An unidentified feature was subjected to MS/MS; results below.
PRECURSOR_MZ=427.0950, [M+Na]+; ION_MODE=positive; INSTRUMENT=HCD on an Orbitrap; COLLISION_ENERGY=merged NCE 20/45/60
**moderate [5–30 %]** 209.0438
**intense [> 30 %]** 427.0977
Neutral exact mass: 404.1055. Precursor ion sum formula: C20H16N6NaO2S+. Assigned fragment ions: 209.0438 C9H6N4NaO+. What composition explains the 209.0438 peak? C9H6N4NaO+. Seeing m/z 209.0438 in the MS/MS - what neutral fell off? C11H10N2OS. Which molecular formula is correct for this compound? C20H16N6O2S. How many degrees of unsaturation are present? 16. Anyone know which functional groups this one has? amide, benzene ring, pyridine, thiophene, pyrazole. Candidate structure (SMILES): Nc1c(C(=O)Nc2cccc(NC(=O)c3cccs3)c2)cnn1-c1ccccn1.
